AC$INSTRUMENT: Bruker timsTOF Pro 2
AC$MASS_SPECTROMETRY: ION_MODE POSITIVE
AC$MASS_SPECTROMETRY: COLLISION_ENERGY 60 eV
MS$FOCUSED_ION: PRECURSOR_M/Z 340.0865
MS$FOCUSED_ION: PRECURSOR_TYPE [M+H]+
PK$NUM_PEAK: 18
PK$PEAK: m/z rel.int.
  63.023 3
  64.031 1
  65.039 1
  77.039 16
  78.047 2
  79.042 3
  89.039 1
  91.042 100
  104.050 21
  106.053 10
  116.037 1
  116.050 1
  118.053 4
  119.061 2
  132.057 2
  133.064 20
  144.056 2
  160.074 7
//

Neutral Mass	339.0790
Precursor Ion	C16H14N5O2S+
Fragments	104.050 C7H6N+; 77.039 C6H5+
Diagnostic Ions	77.039 = phenyl
Formula	C16H13N5O2S
Rdbe	13
Groups	nitrile; sulfonamide; benzene ring
Smiles	Cc1ccc(C#N)cc1S(=O)(=O)Nc1ncn(-c2ccccc2)n1
